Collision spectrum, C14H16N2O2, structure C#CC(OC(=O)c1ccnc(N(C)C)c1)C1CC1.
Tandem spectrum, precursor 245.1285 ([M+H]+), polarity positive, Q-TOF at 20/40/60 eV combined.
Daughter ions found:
strong (>30%): 167.0822 [C8H11N2O2+] 245.1290 [C14H17N2O2+]
medium (5-30%): 123.0320 [C6H5NO2+] 124.0397 [C6H6NO2+] 151.0507 [C7H7N2O2+] 152.0584 [C7H8N2O2+] 165.0662 [C8H9N2O2+]
weak (<5%): 77.0389 [C6H5+] 80.0498 [C5H6N+] 121.0765 [C7H9N2+] 122.0242 [C6H4NO2+] 122.0841 [C7H10N2+]
